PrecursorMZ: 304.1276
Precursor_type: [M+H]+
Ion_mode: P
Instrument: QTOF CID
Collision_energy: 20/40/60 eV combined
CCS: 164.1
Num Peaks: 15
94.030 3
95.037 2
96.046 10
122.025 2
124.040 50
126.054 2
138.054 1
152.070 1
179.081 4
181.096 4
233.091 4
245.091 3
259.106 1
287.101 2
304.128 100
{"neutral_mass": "303.1195", "precursor_ion": "C13H17F3N3O2+", "fragments": "181.096 C7H12F3N2+, 179.081 C9H11N2O2+, 124.040 C6H6NO2+", "formula": "C13H16F3N3O2", "rdbe": "6", "groups": "amide, phenol, tertiary amine, pyridine, trifluoromethyl", "smiles": "O=C(c1cncc(O)c1)N1CCCN(CC(F)(F)F)CC1"}
